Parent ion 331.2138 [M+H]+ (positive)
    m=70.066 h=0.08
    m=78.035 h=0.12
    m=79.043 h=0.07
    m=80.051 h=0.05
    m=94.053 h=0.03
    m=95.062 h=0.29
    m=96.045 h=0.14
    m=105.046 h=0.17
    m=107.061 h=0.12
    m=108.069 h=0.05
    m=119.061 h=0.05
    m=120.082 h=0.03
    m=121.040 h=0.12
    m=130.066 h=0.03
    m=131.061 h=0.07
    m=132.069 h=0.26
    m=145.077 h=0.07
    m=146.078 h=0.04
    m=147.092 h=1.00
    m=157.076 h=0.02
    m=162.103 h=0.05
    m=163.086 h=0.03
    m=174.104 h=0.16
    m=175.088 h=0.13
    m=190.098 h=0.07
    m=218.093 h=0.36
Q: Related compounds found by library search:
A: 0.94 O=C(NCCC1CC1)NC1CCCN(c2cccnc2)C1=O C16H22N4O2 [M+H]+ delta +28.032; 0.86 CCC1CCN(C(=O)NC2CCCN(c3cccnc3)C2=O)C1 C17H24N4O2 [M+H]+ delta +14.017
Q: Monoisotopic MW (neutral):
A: 330.2056
Q: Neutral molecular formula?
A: C18H26N4O2
Q: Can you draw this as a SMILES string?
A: CC1CCCC(NC(=O)NC2CCCN(c3cccnc3)C2=O)C1
Q: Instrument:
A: Bruker timsTOF Pro 2
Q: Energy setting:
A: 60 eV
Q: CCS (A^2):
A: 188.6
